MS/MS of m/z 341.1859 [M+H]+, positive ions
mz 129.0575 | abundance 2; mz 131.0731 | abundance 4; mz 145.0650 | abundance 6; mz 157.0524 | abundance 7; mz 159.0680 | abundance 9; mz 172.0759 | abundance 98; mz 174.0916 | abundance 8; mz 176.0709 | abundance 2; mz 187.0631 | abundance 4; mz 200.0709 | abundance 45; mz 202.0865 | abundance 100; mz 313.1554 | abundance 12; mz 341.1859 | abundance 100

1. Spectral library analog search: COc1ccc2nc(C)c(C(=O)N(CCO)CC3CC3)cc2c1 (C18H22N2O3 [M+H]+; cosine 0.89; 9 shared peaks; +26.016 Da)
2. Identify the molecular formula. C20H24N2O3
3. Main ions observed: 313.1554 C18H21N2O3+, 202.0865 C12H12NO2+, 200.0709 C12H10NO2+, 174.0916 C11H12NO+, 172.0759 C11H10NO+, 159.0680 C10H9NO+, 157.0524 C10H7NO+, 131.0731 C9H9N+
4. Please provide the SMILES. COc1ccc2nc(C)c(C(=O)N3CCOCC4(CCC4)C3)cc2c1
5. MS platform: Orbitrap ID-X
6. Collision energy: merged NCE 20/45/60
